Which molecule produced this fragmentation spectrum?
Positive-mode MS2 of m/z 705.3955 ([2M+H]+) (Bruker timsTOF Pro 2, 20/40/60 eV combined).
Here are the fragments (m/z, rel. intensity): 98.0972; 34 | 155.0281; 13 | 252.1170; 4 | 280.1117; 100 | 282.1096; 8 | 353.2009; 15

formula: C17H28N4O2S
smiles: CCN(CC)C(=O)C1(NC(=O)Nc2nc(C)c(C)s2)CCCCC1
